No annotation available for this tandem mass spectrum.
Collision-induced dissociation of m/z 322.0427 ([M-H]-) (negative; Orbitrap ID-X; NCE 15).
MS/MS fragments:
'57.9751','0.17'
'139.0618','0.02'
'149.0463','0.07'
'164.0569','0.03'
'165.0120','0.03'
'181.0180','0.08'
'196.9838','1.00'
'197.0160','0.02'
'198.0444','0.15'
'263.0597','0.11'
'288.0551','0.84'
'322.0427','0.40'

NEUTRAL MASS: 323.0511
FORMULA: C12H13N5O2S2
GROUPS: amide; thiophene; pyrazole
SMILES: Cn1nccc1C(=O)NC(=S)NNC(=O)Cc1cccs1
